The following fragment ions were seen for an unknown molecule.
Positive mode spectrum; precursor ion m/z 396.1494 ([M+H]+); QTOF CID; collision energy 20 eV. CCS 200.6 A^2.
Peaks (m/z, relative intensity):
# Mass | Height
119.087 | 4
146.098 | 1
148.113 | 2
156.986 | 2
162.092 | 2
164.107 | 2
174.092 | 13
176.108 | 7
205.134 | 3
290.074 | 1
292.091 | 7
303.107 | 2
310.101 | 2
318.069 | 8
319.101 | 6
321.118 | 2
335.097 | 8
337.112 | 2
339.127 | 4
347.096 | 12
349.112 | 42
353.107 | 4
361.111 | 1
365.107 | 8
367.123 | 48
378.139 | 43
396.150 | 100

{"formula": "C19H23ClFN3O3", "groups": "amide; secondary amine; benzene ring; piperidine; aryl fluoride; aryl chloride", "smiles": "CNC(=O)C12CC(CNC(=O)c3cc(F)cc(Cl)c3)(C1)OC21CCNCC1"}
